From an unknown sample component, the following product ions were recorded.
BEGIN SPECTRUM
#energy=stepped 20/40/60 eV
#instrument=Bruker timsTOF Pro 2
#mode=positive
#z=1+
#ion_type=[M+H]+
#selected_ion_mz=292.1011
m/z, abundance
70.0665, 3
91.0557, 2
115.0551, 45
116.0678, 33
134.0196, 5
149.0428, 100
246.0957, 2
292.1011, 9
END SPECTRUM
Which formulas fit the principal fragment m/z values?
149.0428 C9H9S+, 134.0196 C8H6S+, 115.0551 C9H7+
Neutral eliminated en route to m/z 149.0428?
C6H9NO3
What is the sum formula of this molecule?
C15H17NO3S
What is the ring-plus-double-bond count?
8
List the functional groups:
carboxylic acid, amide, thioether, benzene ring, pyrrolidine
Give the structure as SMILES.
O=C(O)C1CCCN1C(=O)C1SCCc2ccccc21
